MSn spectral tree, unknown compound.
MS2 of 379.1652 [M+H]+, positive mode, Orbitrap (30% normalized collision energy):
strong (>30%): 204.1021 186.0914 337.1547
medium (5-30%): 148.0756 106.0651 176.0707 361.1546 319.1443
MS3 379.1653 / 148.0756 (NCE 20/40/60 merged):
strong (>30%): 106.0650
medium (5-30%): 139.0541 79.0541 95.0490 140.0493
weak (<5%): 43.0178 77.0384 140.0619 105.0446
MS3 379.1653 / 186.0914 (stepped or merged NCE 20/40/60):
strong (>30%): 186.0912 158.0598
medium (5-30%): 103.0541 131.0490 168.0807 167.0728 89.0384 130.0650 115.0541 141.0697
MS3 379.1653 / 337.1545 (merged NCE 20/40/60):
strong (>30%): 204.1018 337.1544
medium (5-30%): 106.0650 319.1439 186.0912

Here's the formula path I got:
C22H23N2O4+, minus C13H13NO3 gives C9H10NO+
C22H23N2O4+, minus C10H11NO3 gives C12H12NO+
C22H23N2O4+, minus C2H2O gives C20H21N2O3+
1. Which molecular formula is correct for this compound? C22H22N2O4
2. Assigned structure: CC(=O)Nc1ccc(CC(=O)N2CCCC3(C2)OC(=O)c2ccccc23)cc1
